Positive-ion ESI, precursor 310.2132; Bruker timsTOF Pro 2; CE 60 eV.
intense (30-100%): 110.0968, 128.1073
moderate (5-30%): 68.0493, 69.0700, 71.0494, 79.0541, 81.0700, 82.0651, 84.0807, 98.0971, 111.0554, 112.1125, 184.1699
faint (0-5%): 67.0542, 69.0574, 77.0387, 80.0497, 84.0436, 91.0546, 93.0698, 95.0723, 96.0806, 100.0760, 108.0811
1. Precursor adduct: [M+H]+
2. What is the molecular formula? C16H27N3O3
3. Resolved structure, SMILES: Cc1cc(NC(=O)C(C)N2CCC(OCC(C)C)CC2)no1
